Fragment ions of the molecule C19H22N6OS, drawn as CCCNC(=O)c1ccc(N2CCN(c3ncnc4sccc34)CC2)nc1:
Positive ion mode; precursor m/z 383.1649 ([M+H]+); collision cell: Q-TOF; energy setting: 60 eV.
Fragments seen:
<peaks>
204.060(999) "C10H10N3S+"
178.044(444) "C8H8N3S+"
135.002(338) "C6H3N2S+"
151.033(276)
147.056(160) "C8H7N2O+"
145.077(127) "C9H9N2+"
119.061(119) "C7H7N2+"
232.145(114) "C13H18N3O+"
175.087(109) "C10H11N2O+"
146.083(82) "C9H10N2+"
190.098(79) "C10H12N3O+"
78.035(69) "C5H4N+"
176.029(53) "C8H6N3S+"
92.050(52)
147.092(44) "C9H11N2+"
134.007(41)
</peaks>
CCS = 179.5
